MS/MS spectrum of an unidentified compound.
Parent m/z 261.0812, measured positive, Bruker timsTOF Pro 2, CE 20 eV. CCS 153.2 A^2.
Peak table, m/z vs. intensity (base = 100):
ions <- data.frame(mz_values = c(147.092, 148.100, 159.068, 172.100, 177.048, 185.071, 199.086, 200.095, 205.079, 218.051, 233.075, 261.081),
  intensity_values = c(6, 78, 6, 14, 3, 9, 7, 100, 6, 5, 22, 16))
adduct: [M+H]+
formula: C12H12N4OS
smiles: CN1CCN(C(=O)c2csnn2)c2ccccc21
